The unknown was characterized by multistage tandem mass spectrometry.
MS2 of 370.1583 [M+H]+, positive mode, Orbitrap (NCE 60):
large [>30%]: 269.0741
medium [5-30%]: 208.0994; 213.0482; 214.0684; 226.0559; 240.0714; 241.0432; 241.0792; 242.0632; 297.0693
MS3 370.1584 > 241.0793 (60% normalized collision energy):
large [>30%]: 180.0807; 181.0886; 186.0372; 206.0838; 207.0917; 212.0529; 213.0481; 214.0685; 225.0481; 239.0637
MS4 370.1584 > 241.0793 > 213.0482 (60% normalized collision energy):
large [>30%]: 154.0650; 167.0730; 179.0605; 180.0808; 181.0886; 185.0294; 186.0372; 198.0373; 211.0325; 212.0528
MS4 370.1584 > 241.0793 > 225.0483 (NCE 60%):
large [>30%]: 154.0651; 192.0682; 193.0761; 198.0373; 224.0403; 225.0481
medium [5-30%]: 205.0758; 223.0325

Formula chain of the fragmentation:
C20H24N3O2S+ -(C6H11NO2)-> C14H13N2S+ -(C2H4)-> C12H9N2S+
C20H24N3O2S+ -(C6H11NO2)-> C14H13N2S+ -(CH4)-> C13H9N2S+
MolecularFormula: C20H23N3O2S
Structural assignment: CCN(CC)C(=O)c1sc2nc(-c3ccco3)c3c(c2c1N)CCCC3
